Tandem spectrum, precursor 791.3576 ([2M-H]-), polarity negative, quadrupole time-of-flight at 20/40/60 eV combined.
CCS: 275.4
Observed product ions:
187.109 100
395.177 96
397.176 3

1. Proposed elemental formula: C18H28N4O4S
2. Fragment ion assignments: 187.109 C8H15N2O3-
3. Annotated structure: CN(CC(=O)O)CC1CN(C(=O)Nc2ncc(C3CCCCC3)s2)CCO1
